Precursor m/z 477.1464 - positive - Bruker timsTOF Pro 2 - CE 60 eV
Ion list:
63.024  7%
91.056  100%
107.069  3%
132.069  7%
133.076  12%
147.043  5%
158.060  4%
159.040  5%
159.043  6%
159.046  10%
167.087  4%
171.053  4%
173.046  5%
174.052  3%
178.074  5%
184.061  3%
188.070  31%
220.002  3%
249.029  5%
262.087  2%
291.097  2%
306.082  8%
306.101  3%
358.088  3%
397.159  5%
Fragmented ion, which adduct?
[M+Na]+
Possible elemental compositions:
C24H26N2O5S (+2.1 ppm), C12H33Cl2N8O2PS (+2.2 ppm), C22H28F2N2O2S2 (+2.5 ppm), C11H29Cl2FN10O2S (+3.3 ppm), C22H18N10O2 (-9.3 ppm); 282 CHNOPSFCl formulas within 10 ppm
Assigned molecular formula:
C24H26N2O5S
Do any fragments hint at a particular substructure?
91.056 = benzyl/tropylium
State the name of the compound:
N-{[4-(benzyloxy)-3-methoxyphenyl]methyl}-2-methanesulfonamido-N-methylbenzamide
Write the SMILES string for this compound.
COc1cc(CN(C)C(=O)c2ccccc2NS(C)(=O)=O)ccc1OCc1ccccc1
